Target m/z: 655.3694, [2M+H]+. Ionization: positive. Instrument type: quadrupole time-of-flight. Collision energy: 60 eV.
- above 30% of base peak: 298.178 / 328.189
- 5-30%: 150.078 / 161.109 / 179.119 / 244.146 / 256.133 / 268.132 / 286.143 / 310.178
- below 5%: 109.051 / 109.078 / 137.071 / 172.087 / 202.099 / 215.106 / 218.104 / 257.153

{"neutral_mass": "327.1808", "formula": "C16H21N7O", "fragments": "328.189 C16H22N7O+, 310.178 C16H20N7+, 298.178 C15H20N7+, 286.143 C13H16N7O+, 268.132 C13H14N7+, 179.119 C10H15N2O+, 161.109 C10H13N2+, 150.078 C6H8N5+", "smiles": "Cc1cc(NC2CCOC2c2ccnn2C(C)C)n2ncnc2n1"}
